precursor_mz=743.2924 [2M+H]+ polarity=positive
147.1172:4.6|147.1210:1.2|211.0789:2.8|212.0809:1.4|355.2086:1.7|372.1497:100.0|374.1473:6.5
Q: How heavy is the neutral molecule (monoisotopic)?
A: 371.1416
Q: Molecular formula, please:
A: C18H21N5O2S
Q: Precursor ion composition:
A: C36H43N10O4S2+
Q: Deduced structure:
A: Cc1c(C)c(C)c(S(=O)(=O)Nc2cccc(-c3nnn[nH]3)c2)c(C)c1C
Q: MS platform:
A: Bruker timsTOF Pro 2
Q: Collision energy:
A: 20 eV
Q: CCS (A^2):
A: 259.0
